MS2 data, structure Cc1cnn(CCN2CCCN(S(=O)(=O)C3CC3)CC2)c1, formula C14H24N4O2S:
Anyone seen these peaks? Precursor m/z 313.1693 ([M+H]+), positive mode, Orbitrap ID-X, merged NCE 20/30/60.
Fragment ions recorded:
Abundant (above 30% of base peak): [231.116 [C10H19N2O2S+], 313.169 [C14H25N4O2S+]]
Less abundant (5-30%): [126.115 [C7H14N2+], 125.107 [C7H13N2+], 70.065 [C4H8N+], 58.065 [C3H8N+], 97.088 [C6H11N+], 111.091 [C6H11N2+]]
